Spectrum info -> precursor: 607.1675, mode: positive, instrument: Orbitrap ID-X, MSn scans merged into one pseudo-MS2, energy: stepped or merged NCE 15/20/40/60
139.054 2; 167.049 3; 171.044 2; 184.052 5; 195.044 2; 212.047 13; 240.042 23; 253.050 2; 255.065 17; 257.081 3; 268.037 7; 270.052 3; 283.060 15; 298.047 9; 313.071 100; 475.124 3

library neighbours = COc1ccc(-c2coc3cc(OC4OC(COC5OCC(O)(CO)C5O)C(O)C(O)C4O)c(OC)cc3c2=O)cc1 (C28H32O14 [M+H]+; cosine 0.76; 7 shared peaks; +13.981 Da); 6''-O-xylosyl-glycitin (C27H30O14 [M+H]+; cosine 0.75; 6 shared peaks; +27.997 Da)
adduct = [M+H]+
candidate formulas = C23H36F2O12S2 (-2.3 ppm), C28H30O15 (+2.9 ppm), C24H26ClF2N10O3P (+3.1 ppm), C28H35ClF3O5PS (+3.1 ppm), C21H37Cl2FN6O5S2 (-4.2 ppm); 480 CHNOPSFCl formulas within 5 ppm
formula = C28H30O15
precursor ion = C28H31O15+
class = Phenylpropanoids and polyketides > Isoflavonoids > Isoflavonoid O-glycosides
smiles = COc1cc2c(=O)c(-c3ccc4c(c3)OCO4)coc2cc1OC1OC(COC2OCC(O)(CO)C2O)C(O)C(O)C1O
